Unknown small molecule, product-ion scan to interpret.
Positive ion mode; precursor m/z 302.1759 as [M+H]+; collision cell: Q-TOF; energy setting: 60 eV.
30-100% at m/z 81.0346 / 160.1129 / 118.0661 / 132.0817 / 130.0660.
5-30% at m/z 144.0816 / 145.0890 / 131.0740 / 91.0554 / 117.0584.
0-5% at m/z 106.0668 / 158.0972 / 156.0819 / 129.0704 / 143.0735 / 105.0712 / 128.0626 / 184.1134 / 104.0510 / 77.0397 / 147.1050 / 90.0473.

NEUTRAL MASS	301.1678
PRECURSOR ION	C18H24NO3+
FORMULA	C18H23NO3
SMILES	OC(COCc1ccco1)CN1CCCCc2ccccc21
